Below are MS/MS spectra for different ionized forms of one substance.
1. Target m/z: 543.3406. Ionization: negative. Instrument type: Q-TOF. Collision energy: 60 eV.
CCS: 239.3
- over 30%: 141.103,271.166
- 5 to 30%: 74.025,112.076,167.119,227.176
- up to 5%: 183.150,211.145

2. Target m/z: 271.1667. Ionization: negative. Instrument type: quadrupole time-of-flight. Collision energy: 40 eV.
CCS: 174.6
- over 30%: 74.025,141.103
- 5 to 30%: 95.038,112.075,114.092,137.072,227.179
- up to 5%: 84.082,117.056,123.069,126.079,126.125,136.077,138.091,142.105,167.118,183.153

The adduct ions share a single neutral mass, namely 272.1739 from 543.3406 as [2M-H]-; 272.1740 from 271.1667 as [M-H]-.
{"formula": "C13H24N2O4", "fragments": "from the [M-H]- precursor, 141.103 C7H13N2O-, 137.072 C7H9N2O-, 114.092 C6H12NO-, 112.075 C6H10NO-, 74.025 C2H4NO2-", "smiles": "CC1CN(C(C(=O)NCC(=O)O)C(C)C)CC(C)O1"}
